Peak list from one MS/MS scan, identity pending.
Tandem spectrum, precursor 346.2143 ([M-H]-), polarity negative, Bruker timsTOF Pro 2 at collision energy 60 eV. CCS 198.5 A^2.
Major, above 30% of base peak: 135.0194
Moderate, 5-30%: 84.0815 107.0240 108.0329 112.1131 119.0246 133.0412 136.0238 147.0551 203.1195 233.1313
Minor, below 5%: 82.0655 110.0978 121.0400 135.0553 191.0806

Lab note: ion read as [M-H]-, so M = 346.2143 + 1.0073 = 347.2216 Da.
Taking C19H29N3O3 from the 20 candidates at 10 ppm (+2.0 ppm error, RDBE 7).
Assigned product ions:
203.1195 C12H15N2O-, loss of C7H13NO2
135.0194 C6H3N2O2-, loss of C13H25NO
119.0246 C6H3N2O-, loss of C13H25NO2
112.1131 C7H14N-, loss of C12H14N2O3
108.0329 C5H4N2O-, loss of C14H24NO2
Which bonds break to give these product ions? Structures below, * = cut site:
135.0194 *Oc1ccc(NC(*)=O)cn1
119.0246 *C(=O)Nc1ccc(*)nc1
108.0329 *Nc1ccc(O*)nc1
The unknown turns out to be N-[6-(cyclopentyloxy)pyridin-3-yl]-2-(propan-2-yl)-1,4-oxazepane-4-carboxamide; its formula is C19H29N3O3 and its SMILES is CC(C)C1CN(C(=O)Nc2ccc(OC3CCCC3)nc2)CCCO1.
